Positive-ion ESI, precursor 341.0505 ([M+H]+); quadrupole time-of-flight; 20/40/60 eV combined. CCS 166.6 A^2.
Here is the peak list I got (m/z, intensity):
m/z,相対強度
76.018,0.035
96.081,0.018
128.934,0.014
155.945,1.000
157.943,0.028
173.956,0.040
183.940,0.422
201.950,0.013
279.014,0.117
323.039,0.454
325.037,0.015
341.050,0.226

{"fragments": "323.039 C14H16BrN2O2+; 279.014 C12H12BrN2O+; 183.940 C6H3BrNO+; 155.945 C5H3BrN+; 76.018 C5H2N+", "neutral_losses": "H2O (water) to 323.039", "formula": "C14H17BrN2O3", "name": "3-[1-(5-bromopyridine-2-carbonyl)piperidin-3-yl]propanoic acid", "smiles": "c1(C(=O)N2CCCC(CCC(=O)O)C2)ccc(Br)cn1"}
